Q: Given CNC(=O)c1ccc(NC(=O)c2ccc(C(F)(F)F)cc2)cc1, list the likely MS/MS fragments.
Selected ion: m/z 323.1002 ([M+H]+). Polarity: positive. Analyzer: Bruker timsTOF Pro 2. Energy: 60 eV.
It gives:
93.0337 -- 3 / 95.0294 -- 4 / 121.0288 -- 4 / 123.0242 -- 3 / 125.0202 -- 2 (C7H3F2+) / 126.0281 -- 4 (C7H4F2+) / 145.0266 -- 100 (C7H4F3+) / 173.0217 -- 26 (C8H4F3O+)
